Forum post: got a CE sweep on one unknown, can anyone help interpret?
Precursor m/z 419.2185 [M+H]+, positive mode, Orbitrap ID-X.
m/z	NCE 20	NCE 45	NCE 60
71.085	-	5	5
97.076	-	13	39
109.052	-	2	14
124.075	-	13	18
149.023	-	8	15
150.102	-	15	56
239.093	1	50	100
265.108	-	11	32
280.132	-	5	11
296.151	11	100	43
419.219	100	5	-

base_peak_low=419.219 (C23H27N6O2+); base_peak_high=239.093 (C13H11N4O+)
{"fragments": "296.151 C16H18N5O+; 265.108 C15H13N4O+; 239.093 C13H11N4O+; 150.102 C8H12N3+; 124.075 C7H10NO+; 97.076 C5H9N2+", "formula": "C23H26N6O2", "smiles": "COc1ccccc1NC(=O)Nc1cccc(-c2ccc(N3CCN(C)CC3)nn2)c1"}
